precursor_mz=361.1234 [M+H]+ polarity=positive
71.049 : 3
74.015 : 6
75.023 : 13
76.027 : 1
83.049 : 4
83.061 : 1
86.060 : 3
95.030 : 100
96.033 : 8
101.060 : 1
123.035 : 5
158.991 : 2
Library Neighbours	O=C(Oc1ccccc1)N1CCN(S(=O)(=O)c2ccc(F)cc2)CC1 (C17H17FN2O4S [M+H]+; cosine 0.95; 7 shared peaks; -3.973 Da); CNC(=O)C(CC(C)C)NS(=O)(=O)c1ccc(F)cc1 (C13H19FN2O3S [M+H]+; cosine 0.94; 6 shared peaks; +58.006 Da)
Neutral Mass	360.1155
Formula	C15H21FN2O5S
Rdbe	6
Smiles	O=C(CCCNS(=O)(=O)c1ccc(F)cc1)NC1(CO)CCOC1
Instrument	Bruker timsTOF Pro 2
Collision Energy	60 eV
Ccs	176.3
